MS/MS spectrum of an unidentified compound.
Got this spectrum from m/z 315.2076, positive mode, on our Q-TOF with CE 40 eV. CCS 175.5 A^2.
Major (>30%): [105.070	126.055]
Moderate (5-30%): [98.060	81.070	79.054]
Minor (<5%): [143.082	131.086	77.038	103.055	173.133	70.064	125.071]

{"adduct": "[M+H]+", "neutral_mass": "314.1994", "precursor_ion": "C19H27N2O2+", "fragments": "143.082 C6H11N2O2+; 131.086 C10H11+; 126.055 C6H8NO2+; 105.070 C8H9+; 98.060 C5H8NO+; 81.070 C6H9+; 79.054 C6H7+; 77.038 C6H5+", "diagnostic_ions": "77.038 = phenyl", "formula": "C19H26N2O2", "rdbe": "8", "groups": "amide; lactam; benzene ring", "smiles": "c1(C)cccc(C2(CNC(=O)C3CCNC(=O)C3)CCCC2)c1"}
